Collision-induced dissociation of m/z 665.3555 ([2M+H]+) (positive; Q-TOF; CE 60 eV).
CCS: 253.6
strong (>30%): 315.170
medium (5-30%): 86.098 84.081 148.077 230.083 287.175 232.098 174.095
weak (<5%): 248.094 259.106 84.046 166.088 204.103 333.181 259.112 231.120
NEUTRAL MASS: 332.1736
FORMULA: C18H24N2O4
FRAGMENTS: 315.170 C18H23N2O3+, 230.083 C13H12NO3+, 148.077 C9H10NO+, 86.098 C5H12N+, 84.081 C5H10N+
GROUPS: carboxylic acid, amide, lactam, benzene ring
SMILES: Cc1cc(C)c(C(=O)O)cc1NC(=O)C1CC(=O)N(CC(C)C)C1
NAME: 2,4-dimethyl-5-[1-(2-methylpropyl)-5-oxopyrrolidine-3-amido]benzoic acid
